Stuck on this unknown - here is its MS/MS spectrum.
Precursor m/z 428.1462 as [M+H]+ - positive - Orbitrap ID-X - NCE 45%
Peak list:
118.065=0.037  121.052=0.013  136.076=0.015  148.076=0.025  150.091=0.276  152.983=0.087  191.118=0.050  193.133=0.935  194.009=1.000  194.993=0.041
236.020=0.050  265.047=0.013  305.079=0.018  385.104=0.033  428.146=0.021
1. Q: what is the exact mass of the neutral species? 427.1388
2. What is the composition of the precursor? C22H26N3O2S2+
3. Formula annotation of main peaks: 236.020 C11H10NOS2+, 194.009 C9H8NS2+, 193.133 C11H17N2O+, 191.118 C11H15N2O+, 150.091 C9H12NO+
4. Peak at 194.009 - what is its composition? C9H8NS2+
5. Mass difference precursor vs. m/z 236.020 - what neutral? C11H16N2O
6. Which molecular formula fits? C22H25N3O2S2
7. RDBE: 12
8. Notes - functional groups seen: amide, methoxy, aniline nitrogen, benzene ring, piperazine, thiophene, thiazole
9. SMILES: COc1ccccc1N1CCN(C(=O)CCc2sc(C)nc2-c2cccs2)CC1
